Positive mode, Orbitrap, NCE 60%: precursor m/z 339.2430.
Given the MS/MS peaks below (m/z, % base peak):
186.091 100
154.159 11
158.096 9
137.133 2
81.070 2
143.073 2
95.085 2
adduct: [M+H]+
formula: C22H30N2O
smiles: Cc1[nH]c2c(C)cccc2c(=O)c1CN1CC2(C)CC1CC(C)(C)C2
